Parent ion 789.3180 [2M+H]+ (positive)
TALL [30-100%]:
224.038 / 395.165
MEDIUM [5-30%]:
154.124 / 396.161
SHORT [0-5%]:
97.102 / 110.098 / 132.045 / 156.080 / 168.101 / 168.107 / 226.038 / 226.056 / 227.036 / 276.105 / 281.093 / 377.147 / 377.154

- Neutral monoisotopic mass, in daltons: 394.1562
- Predicted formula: C19H26N2O5S
- Hydrogen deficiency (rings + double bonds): 8
- Name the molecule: 2-(4-{2-methyl-1,9-dioxa-4-azaspiro[5.5]undecane-4-carbonyl}phenyl)-1lambda6,2-thiazolidine-1,1-dione
- What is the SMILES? CC1CN(C(=O)c2ccc(N3CCCS3(=O)=O)cc2)CC2(CCOCC2)O1
- Which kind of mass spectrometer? Bruker timsTOF Pro 2
- CE: 60 eV
- CCS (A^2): 278.9
